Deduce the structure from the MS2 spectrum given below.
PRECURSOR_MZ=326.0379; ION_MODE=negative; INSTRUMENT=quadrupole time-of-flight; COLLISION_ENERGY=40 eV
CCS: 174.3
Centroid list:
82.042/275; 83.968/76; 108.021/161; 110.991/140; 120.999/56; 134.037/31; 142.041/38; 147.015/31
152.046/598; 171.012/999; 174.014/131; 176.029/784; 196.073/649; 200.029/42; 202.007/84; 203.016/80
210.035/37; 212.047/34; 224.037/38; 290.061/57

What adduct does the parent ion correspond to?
[M-H]-
Monoisotopic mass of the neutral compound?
327.0444
Which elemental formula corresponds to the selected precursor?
C13H13ClN3O3S-
Dominant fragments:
196.073 C8H10N3O3-; 176.029 C8H6N3S-; 152.046 C6H6N3O2-
Label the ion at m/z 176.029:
C8H6N3S-
Name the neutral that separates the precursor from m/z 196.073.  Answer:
C5H3ClS
Assigned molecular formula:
C13H14ClN3O3S
Unsaturation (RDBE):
8
Which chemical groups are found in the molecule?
amide; thiophene; pyrazole; aryl chloride
Proposed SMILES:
C(=O)(Nc1ccnn1Cc1ccc(Cl)s1)C1COCCO1
